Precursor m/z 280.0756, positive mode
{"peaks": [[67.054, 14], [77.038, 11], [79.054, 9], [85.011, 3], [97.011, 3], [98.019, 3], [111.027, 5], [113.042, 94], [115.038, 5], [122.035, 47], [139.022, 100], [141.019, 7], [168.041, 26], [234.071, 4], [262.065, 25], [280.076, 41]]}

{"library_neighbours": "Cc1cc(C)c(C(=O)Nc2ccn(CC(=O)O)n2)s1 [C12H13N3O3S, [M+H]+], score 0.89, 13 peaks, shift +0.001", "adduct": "[M+H]+", "neutral_mass": "279.0678", "candidate_formulas": "C6H12F3N3O6 (+1.8 ppm), C12H13N3O3S (+2.0 ppm), C11H15ClFNO4 (+3.4 ppm), C9H11F6NO2 (-3.8 ppm), C12H13F4NS (-7.7 ppm); 39 CHNOPSFCl formulas within 10 ppm", "formula": "C12H13N3O3S", "smiles": "Cc1cc(C(=O)Nc2ccn(CC(=O)O)n2)sc1C", "instrument": "Bruker timsTOF Pro 2", "collision_energy": "20/40/60 eV combined", "ccs": "165.5"}
